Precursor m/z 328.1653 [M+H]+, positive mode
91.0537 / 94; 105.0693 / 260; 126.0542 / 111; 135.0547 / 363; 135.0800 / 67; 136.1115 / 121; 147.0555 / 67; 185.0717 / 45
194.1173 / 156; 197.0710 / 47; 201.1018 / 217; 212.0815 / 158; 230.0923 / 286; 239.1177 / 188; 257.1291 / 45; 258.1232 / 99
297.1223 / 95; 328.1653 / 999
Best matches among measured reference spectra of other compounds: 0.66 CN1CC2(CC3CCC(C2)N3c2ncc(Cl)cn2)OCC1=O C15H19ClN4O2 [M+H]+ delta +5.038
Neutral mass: 327.1583
Formula: C18H21N3O3
SMILES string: CN1CC2(CC3CCC(C2)N3c2nc3ccccc3o2)OCC1=O
Which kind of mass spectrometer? Orbitrap ID-X
Collision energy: NCE 45
